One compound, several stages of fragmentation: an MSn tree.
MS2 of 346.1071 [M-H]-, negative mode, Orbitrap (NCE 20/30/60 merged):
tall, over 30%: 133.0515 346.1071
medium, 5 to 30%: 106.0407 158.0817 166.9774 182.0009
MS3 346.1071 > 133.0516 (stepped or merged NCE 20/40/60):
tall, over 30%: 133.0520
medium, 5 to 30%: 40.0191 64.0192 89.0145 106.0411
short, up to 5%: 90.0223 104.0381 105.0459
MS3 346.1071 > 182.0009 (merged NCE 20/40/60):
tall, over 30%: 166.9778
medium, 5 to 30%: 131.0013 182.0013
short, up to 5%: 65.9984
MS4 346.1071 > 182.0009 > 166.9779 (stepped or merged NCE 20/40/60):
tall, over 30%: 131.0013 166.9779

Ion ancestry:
C16H17ClN5O2- -(C10H12ClNO2)-> C6H5N4-
C16H17ClN5O2- -(C8H12N4)-> C8H5ClNO2- -(CH3)-> C7H2ClNO2-
Q: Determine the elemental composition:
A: C16H18ClN5O2
Q: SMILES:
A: O(CC)c1c(Cl)cc(CNc2ccc3nc(C)nn3n2)cc1OC
